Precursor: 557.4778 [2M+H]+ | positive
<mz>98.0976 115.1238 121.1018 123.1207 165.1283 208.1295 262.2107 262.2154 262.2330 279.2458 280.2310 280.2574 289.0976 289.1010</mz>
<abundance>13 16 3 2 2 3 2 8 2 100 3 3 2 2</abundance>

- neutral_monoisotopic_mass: 278.2358
- Which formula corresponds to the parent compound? C17H30N2O
- Give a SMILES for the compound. CC1CCN(C(=O)CC(C2CCC2)C2CCC2)CC1N
- Which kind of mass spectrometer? Bruker timsTOF Pro 2
- Which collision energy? 40 eV
- CCS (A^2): 244.1
